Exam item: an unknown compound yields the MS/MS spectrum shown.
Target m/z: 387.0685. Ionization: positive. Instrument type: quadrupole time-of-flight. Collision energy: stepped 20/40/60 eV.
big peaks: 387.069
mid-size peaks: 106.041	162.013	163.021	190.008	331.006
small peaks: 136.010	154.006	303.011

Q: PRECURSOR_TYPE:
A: [M+H]+
Q: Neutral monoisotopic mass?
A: 386.0604
Q: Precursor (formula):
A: C18H16ClN4O2S+
Q: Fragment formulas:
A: 331.006 C14H8ClN4O2S+; 303.011 C13H8ClN4OS+; 154.006 C7H5ClNO+
Q: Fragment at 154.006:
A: C7H5ClNO+
Q: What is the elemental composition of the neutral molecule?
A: C18H15ClN4O2S
Q: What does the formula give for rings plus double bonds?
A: 13
Q: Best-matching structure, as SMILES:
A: c1ccnc(-c2ncc(C(=O)N3CC(CC)Oc4c(Cl)cccc43)s2)n1
